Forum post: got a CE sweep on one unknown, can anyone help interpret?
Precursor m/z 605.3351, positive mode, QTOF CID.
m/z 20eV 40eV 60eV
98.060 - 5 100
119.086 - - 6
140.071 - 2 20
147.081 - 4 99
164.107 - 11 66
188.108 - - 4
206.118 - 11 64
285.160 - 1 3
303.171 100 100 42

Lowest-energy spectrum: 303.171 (C17H23N2O3+) on top. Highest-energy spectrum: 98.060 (C5H8NO+) on top.
{"adduct": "[2M+H]+", "fragments": "303.171 C17H23N2O3+, 206.118 C12H16NO2+, 164.107 C10H14NO+, 147.081 C10H11O+, 140.071 C7H10NO2+, 98.060 C5H8NO+", "formula": "C17H22N2O3", "smiles": "Cc1cccc2c1OCC(NC(=O)CC1CCCC(=O)N1)C2", "name": "N-(8-methyl-3,4-dihydro-2H-1-benzopyran-3-yl)-2-(6-oxopiperidin-2-yl)acetamide"}
